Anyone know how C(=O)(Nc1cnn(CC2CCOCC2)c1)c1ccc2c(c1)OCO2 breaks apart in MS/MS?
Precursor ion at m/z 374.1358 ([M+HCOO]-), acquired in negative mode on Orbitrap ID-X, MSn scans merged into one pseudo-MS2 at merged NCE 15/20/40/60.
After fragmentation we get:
41.9983 30
44.9977 189
91.0189 228
92.0268 30
93.0345 221
108.0203 409
120.0218 70
121.0294 126
188.0351 30
229.0491 183
300.1350 58
328.1301 999
